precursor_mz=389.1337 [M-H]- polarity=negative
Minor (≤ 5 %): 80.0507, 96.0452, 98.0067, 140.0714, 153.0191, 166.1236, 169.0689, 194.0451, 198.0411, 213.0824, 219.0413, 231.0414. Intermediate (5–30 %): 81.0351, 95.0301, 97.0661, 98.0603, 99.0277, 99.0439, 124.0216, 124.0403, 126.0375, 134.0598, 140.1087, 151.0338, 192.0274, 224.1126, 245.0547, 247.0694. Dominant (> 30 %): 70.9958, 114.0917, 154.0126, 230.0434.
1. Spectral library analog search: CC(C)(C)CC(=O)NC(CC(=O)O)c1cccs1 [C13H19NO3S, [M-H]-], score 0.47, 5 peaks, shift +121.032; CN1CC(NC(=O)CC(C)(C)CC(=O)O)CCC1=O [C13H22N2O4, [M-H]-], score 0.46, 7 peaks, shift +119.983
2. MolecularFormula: C20H23FN2O3S
3. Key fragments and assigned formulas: 230.0434 C13H9FNS-, 124.0216 C6H6NS-, 114.0917 C6H12NO-, 97.0661 C6H9O-, 95.0301 C6H4F-
4. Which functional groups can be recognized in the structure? carboxylic acid; amide; benzene ring; thiazole; aryl fluoride
5. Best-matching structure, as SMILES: CC(C)(CC(=O)O)CC(=O)NC1CCCc2nc(-c3ccc(F)cc3)sc21
6. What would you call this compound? 4-{[2-(4-fluorophenyl)-4,5,6,7-tetrahydro-1,3-benzothiazol-7-yl]carbamoyl}-3,3-dimethylbutanoic acid
7. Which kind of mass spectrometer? Bruker timsTOF Pro 2
8. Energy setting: 60 eV
9. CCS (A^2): 197.9
